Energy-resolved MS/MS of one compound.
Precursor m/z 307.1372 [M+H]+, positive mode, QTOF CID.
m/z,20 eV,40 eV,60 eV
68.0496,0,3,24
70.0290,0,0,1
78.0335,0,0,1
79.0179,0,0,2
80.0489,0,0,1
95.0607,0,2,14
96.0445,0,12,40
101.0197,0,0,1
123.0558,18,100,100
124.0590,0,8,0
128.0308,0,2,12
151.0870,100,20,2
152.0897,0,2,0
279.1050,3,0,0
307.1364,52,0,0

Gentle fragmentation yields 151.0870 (C8H11N2O+) as the main ion, while stronger fragmentation makes 123.0558 (C6H7N2O+) the main ion.
Which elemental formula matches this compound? C15H16F2N4O
Best-matching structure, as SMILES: CCOc1ncnc2c1CN(Cc1cc(F)ncc1F)CC2
